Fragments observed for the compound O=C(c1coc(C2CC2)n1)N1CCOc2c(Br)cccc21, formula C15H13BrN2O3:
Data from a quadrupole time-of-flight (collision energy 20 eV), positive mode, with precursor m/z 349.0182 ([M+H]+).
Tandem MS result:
Peak m/z  Relative  Ion
136.040  100  C7H6NO2+
154.051  6
270.101  8  C15H14N2O3+
349.019  71  C15H14BrN2O3+
